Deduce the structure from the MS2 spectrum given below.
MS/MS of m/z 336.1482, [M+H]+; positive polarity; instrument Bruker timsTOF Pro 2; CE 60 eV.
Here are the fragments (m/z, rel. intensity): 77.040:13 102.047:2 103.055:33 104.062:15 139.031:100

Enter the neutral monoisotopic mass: 335.1401
Which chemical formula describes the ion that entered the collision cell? C17H23ClN3O2+
List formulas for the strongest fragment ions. 139.031 C8H8Cl+; 104.062 C8H8+; 103.055 C8H7+; 77.040 C6H5+
Which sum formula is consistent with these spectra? C17H22ClN3O2
Total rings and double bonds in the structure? 8
Best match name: [(4-chloro-2-methylphenyl)methyl][(3-methyl-1,2,4-oxadiazol-5-yl)(oxan-4-yl)methyl]amine
Inferred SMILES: Cc1noc(C(NCc2ccc(Cl)cc2C)C2CCOCC2)n1
